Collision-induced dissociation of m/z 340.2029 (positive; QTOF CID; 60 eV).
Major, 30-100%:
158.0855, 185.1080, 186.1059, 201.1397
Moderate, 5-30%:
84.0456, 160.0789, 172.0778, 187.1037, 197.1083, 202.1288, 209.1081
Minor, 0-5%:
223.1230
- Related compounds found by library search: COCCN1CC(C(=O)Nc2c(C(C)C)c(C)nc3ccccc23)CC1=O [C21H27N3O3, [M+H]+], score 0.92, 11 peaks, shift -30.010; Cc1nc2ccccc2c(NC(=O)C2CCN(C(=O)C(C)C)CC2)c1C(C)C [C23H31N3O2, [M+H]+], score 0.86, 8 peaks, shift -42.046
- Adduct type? [M+H]+
- Which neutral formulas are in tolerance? C15H28F3N3S (+0.1 ppm), C20H25N3O2 (+2.8 ppm), C15H31FNO4P (-5.5 ppm), C13H30FN5S2 (+8.7 ppm); 29 CHNOPSFCl formulas within 10 ppm
- Which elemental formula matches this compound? C20H25N3O2
- Major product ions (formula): 201.1397 C13H17N2+, 185.1080 C12H13N2+, 158.0855 C10H10N2+
- Assigned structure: CCN1CC(C(=O)Nc2c(C(C)C)c(C)nc3ccccc23)CC1=O
